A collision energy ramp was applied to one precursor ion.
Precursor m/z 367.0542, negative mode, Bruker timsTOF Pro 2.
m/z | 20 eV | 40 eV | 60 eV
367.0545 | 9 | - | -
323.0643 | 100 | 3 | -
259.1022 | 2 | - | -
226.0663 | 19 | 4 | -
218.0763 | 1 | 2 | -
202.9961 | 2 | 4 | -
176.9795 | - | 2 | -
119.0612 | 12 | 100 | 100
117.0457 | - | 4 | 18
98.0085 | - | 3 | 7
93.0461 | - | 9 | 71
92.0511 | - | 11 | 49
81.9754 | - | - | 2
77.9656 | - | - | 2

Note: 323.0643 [C13H15N4O2S2-] is the top peak at low CE, replaced by 119.0612 [C7H7N2-] once the energy is high.
adduct	[M-H]-
fragments	323.0643 C13H15N4O2S2-, 226.0663 C9H12N3O2S-, 119.0612 C7H7N2-, 117.0457 C7H5N2-, 93.0461 C5H5N2-
formula	C14H16N4O4S2
smiles	Cc1nc(S(=O)(=O)N2CCN(c3ncccc3C(=O)O)CC2)cs1
name	2-{4-[(2-methyl-1,3-thiazol-4-yl)sulfonyl]piperazin-1-yl}pyridine-3-carboxylic acid
